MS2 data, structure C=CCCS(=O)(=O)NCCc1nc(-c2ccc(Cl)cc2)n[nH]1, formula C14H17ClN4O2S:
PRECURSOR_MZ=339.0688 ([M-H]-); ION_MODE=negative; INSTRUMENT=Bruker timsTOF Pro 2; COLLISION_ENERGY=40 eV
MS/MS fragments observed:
m/z 191.0256 intensiteit 17
m/z 192.0333 intensiteit 88
m/z 221.0604 intensiteit 100
CCS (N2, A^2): 175.2
